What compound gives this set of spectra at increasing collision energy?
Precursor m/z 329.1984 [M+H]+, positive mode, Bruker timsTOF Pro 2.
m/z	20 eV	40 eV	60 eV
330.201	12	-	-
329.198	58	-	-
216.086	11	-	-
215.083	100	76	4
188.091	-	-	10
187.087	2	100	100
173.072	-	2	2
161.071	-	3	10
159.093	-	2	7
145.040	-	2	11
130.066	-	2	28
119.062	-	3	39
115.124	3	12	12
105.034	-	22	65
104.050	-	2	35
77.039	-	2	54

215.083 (C12H11N2O2+) is most intense at low collision energy but is overtaken by 187.087 (C11H11N2O+) at high collision energy.
1. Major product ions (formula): 215.083 C12H11N2O2+, 187.087 C11H11N2O+, 161.071 C9H9N2O+, 145.040 C8H5N2O+, 119.062 C7H7N2+, 115.124 C6H15N2+, 77.039 C6H5+
2. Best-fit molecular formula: C18H24N4O2
3. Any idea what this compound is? 1-(2,4-dimethylpiperazin-1-yl)-4-(5-phenyl-1,3,4-oxadiazol-2-yl)butan-1-one
4. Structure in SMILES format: CC1CN(C)CCN1C(=O)CCCc1nnc(-c2ccccc2)o1
